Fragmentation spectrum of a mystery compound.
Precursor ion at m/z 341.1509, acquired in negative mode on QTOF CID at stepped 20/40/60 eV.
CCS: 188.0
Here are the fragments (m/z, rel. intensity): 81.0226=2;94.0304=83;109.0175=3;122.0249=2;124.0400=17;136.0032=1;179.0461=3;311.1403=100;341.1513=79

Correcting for [M-H]-, the parent compound comes out at 341.1509 + 1.0073 = 342.1582 Da.
Formula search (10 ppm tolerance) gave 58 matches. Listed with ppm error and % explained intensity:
C19H22N2O4 +0.6 ppm, 100%
C12H22N8O2S -1.4 ppm, 100%
C16H23FN2O5 -2.7 ppm, 100%
C14H23ClN6O2 +3.1 ppm, 100%
Result: C19H22N2O4 (+0.6 ppm, RDBE 10). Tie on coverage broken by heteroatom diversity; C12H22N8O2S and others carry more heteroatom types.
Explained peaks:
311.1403 C18H19N2O3-, loss of formaldehyde (CH2O)
124.0400 C6H6NO2-, loss of C13H15NO2
94.0304 C5H4NO-, loss of C14H17NO3
Substructure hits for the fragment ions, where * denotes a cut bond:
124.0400 *c1c[nH]c(=O)cc1OC
94.0304 *c1c[nH]c(=O)cc1*
This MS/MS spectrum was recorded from COc1cc(=O)[nH]cc1C(=O)N1CCCC(CO)(c2ccccc2)C1, which has the formula C19H22N2O4.
